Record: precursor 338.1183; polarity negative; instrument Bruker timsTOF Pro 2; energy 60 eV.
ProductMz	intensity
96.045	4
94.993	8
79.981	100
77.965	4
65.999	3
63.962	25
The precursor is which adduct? [M-H]-. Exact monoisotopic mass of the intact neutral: 339.1253. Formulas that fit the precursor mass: C15H21N3O4S (+0.9 ppm), C20H18FNO3 (-4.4 ppm), C8H21F3N5O4P (-8.1 ppm); 60 CHNOPSFCl formulas within 10 ppm. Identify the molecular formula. C15H21N3O4S. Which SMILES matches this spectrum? Cc1ccc(C2CCCN2S(=O)(=O)NCc2c(C)noc2C)o1.
